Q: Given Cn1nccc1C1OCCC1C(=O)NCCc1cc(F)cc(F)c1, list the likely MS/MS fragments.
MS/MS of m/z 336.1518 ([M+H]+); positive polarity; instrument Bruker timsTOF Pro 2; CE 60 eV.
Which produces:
peakList = [(75.0233,14.9,"C6H3+"),(83.0607,24.6,"C4H7N2+"),(94.0654,17.0,"C6H8N+"),(95.0608,25.6,"C5H7N2+"),(101.0390,100.0,"C8H5+"),(121.0453,59.1,"C8H6F+"),(122.0841,14.9,"C7H10N2+"),(141.0514,39.6,"C8H7F2+")]
Ion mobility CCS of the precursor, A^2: 171.5
